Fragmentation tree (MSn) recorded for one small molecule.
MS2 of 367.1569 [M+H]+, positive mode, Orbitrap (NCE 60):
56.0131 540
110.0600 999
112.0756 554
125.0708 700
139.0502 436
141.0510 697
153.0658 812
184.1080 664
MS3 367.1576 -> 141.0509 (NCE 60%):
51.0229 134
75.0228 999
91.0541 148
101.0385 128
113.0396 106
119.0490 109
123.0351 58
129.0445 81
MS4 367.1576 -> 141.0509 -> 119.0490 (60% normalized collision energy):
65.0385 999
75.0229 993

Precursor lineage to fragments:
C17H21F2N4O3+ -(C9H14N4O3)-> C8H7F2+
1. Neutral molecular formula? C17H20F2N4O3
2. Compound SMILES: CC(NC(=O)N1CCC2(CC1)NC(=O)N(C)C2=O)c1cccc(F)c1F
